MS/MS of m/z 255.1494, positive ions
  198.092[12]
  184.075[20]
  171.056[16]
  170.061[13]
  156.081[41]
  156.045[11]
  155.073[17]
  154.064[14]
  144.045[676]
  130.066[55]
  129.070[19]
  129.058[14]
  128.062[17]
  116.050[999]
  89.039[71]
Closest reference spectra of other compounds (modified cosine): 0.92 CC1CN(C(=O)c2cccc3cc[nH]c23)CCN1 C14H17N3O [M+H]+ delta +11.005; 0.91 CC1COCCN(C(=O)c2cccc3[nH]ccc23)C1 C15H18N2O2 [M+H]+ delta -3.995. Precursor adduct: [M+H]+. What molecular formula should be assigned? C16H18N2O. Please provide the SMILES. C1(CN(C(=O)c2cccc3cc[nH]c23)C2CC2)CC1. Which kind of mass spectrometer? Bruker timsTOF Pro 2. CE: 40 eV. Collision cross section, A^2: 157.4.
